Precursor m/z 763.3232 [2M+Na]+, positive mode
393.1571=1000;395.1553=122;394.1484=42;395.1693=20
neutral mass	370.1675
formula	C16H26N4O4S
precursor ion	C32H52N8NaO8S2+
instrument	Bruker timsTOF Pro 2
collision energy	20 eV
ccs	265.9
